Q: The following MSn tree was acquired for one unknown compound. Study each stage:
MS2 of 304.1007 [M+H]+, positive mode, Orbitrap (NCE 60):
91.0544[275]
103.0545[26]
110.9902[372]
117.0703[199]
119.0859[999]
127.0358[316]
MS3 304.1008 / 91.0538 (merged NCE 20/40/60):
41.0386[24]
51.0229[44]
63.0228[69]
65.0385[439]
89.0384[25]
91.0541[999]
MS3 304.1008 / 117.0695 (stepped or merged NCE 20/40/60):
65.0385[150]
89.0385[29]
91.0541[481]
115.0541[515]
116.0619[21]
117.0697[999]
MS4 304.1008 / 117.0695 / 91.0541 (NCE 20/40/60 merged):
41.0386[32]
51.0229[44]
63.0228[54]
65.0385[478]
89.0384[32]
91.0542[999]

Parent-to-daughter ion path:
C16H18NO3S+, minus C9H11NO3S gives C7H7+
C16H18NO3S+, minus C7H9NO3S gives C9H9+, minus C2H2 gives C7H7+
1. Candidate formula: C16H17NO3S
2. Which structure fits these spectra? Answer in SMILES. Cc1ccc(C(C)NC(=O)COC(=O)c2cccs2)cc1
